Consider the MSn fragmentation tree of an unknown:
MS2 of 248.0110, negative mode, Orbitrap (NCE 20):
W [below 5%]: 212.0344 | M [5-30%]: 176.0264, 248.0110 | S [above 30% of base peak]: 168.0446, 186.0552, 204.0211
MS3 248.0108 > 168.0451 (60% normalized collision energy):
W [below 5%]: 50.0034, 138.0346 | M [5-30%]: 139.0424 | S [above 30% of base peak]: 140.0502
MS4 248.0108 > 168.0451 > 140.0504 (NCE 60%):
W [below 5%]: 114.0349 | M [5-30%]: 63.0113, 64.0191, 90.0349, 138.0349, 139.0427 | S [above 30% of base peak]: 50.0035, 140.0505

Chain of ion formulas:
C12H7ClNO3- -(CHClO2)-> C11H6NO- -(CO)-> C10H6N-
{"adduct": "[M-H]-", "formula": "C12H8ClNO3", "smiles": "O=C(O)c1ccc(=O)n(-c2cccc(Cl)c2)c1", "name": "1-(3-chlorophenyl)-6-oxo-1,6-dihydropyridine-3-carboxylic acid"}
